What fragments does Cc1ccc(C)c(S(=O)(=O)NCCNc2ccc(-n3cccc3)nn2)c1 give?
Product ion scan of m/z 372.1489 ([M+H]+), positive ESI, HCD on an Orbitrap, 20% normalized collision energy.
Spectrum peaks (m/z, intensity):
187.0978; 0.15 <C10H11N4+> / 372.1484; 1.00 <C18H22N5O2S+>
